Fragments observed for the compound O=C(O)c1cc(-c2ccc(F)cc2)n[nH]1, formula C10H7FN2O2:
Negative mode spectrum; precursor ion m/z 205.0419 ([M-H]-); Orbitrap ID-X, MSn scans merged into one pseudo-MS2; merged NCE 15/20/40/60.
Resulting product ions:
mz_array: [40.0190, 65.0143, 100.0191, 113.0395, 133.0456, 141.0455, 161.0514, 205.0410]
intensity_array: [0.084, 0.105, 0.073, 0.039, 0.138, 0.040, 1.000, 0.041]
label: [null, "C3HN2-", null, null, null, "C9H5N2-", "C9H6FN2-", "C10H6FN2O2-"]
